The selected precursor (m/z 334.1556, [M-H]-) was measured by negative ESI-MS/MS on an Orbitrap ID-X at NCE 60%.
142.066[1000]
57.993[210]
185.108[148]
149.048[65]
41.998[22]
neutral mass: 335.1634
formula: C20H21N3O2
fragments: 185.108 C12H13N2-; 149.048 C8H7NO2-; 142.066 C10H8N-; 57.993 CNO2-
diagnostic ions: 41.998 = cyanate
class: Organoheterocyclic compounds > Indoles and derivatives > N-alkylindoles
groups: amide; tertiary amine; benzene ring; indole
smiles: CN1CCc2c(c3ccccc3n2Cc2ccc(C(=O)NO)cc2)C1
name: Tubastatin A
